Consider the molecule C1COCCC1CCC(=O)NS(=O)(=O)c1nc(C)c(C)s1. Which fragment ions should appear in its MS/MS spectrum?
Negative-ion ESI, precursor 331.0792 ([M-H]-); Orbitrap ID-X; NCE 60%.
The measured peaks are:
strong (>30%): 128.0170 [C5H6NOS-] 41.9981 [CNO-]
medium (5-30%): 181.0976 112.0222 [C5H6NS-] 78.0344 [C5H4N-]
weak (<5%): 85.0113 77.9651 [NO2S-]
